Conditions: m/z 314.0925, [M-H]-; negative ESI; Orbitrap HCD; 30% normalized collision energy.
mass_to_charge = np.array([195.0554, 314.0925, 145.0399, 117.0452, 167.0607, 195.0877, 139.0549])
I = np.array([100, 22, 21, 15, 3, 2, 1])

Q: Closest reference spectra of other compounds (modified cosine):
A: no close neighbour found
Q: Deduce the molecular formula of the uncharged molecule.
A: C19H13N3O2
Q: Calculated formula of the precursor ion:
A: C19H12N3O2-
Q: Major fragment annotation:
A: 145.0399 C8H5N2O-; 117.0452 C7H5N2-
Q: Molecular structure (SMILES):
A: O=C(Nc1nnc(-c2ccccc2)o1)c1ccc2ccccc2c1
